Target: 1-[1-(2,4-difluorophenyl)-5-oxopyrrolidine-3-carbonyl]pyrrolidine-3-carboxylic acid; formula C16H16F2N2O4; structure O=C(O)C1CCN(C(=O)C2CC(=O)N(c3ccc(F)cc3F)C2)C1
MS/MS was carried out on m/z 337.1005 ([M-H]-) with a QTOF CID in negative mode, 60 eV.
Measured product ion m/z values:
strong [above 30% of base peak]: m/z 70.0298 [C3H4NO-]	98.0240 [C4H4NO2-]
medium [5-30%]: m/z 109.0671	114.0540 [C5H8NO2-]	124.0743 [C7H10NO-]	152.0726	153.0772 [C8H11NO2-]
weak [below 5%]: m/z 152.0881
CCS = 186.2
